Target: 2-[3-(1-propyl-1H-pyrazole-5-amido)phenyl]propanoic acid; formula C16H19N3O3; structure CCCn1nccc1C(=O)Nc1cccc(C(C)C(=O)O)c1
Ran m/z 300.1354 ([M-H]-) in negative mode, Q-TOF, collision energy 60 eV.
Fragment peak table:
67.028 / 264 [C3H3N2-]
82.065 / 999
254.133 / 193
Collision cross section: 196.7
